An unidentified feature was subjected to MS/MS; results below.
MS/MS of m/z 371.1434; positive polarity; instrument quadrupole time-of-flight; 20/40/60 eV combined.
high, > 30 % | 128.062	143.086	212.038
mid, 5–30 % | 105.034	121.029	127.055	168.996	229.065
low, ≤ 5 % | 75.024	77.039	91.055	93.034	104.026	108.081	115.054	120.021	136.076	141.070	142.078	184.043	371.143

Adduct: [M+H]+
Formula: C20H22N2O3S
Smiles: CN(C)S(=O)(=O)c1cccc(C(=O)NC2C3CCc4ccccc4C32)c1
